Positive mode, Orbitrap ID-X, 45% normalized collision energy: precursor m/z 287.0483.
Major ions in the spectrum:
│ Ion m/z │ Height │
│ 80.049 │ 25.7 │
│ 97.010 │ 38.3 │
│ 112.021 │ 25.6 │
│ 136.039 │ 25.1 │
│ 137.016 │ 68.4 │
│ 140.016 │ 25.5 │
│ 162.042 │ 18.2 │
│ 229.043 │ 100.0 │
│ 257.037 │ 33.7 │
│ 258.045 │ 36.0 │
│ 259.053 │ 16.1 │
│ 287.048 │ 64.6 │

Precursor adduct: [M+H]+. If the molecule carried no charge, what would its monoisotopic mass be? 286.0412. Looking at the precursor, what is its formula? C14H11N2O3S+. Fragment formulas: 258.045 C13H10N2O2S+; 229.043 C12H9N2OS+; 137.016 C6H5N2S+. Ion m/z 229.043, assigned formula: C12H9N2OS+. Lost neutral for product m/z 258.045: CHO. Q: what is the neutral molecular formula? C14H10N2O3S. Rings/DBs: 11. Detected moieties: aniline nitrogen, benzene ring, furan, thiazole. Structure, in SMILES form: c1cc(-c2csc(Nc3ccc4c(c3)OCO4)n2)co1.
